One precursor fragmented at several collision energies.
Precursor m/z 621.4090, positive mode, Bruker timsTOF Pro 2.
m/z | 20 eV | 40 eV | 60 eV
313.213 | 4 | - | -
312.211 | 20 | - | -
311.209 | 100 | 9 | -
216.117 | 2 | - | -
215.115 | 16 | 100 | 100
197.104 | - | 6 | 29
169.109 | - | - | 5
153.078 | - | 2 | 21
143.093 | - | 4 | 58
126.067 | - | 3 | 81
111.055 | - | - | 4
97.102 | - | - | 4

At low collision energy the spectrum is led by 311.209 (C15H27N4O3+); at high energy, 215.115 (C8H15N4O3+) takes over.
- Precursor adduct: [2M+H]+
- Major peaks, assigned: 311.209 C15H27N4O3+, 215.115 C8H15N4O3+, 197.104 C8H13N4O2+, 153.078 C6H9N4O+, 143.093 C5H11N4O+, 126.067 C5H8N3O+
- Which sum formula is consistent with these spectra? C15H26N4O3
- Elucidated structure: CC(OC1CCCCCC1)C(=O)NCCCc1nc(=O)[nH][nH]1
- State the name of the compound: 2-(cycloheptyloxy)-N-[3-(5-oxo-2,5-dihydro-1H-1,2,4-triazol-3-yl)propyl]propanamide
